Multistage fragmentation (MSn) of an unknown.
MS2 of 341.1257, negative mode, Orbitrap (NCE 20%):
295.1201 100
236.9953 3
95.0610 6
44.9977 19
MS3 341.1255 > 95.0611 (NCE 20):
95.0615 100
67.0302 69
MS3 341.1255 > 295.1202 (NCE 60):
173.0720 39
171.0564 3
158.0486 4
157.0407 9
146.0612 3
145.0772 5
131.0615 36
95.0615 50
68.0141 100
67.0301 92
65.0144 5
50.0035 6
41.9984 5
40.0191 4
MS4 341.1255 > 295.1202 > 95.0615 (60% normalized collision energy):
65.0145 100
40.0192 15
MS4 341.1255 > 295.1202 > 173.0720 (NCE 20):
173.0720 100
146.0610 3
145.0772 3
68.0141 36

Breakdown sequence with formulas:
C17H17N4O4- -(C12H10N2O4)-> C5H7N2-
C17H17N4O4- -(CH2O2)-> C16H15N4O2- -(C11H8N2O2)-> C5H7N2-
C17H17N4O4- -(CH2O2)-> C16H15N4O2- -(C6H6N2O)-> C10H9N2O-
Precursor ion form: [M+HCOO]-
Q: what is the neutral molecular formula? C16H16N4O2
Which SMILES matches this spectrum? CCn1cc(C(=O)Nc2cc(-c3ncco3)ccc2C)cn1
